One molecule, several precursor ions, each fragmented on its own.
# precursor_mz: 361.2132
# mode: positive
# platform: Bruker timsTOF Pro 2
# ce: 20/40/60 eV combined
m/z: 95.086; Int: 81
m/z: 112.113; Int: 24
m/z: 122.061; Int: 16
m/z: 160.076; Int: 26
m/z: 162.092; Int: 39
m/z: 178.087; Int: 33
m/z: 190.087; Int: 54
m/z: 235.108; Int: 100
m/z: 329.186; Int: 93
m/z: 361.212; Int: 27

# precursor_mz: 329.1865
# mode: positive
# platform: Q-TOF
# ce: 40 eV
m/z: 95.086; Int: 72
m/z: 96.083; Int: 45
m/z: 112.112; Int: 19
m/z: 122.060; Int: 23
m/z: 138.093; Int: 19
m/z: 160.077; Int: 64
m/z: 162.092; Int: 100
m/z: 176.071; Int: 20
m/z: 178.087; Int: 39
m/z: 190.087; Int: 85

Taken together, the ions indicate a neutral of 360.2059 from 361.2132 as [M+H]+, 360.2054 from 329.1865 as [M+H-CH3OH]+.
Q: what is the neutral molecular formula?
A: C20H28N2O4
Q: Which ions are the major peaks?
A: from the [M+H-CH3OH]+ precursor, 190.087 C11H12NO2+; 162.092 C10H12NO+; 160.077 C10H10NO+; 96.083 C6H10N+; 95.086 C7H11+
Q: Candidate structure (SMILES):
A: COC1C(C)C(NC(=O)COc2ccc(N3CCCC3=O)cc2)C1(C)C
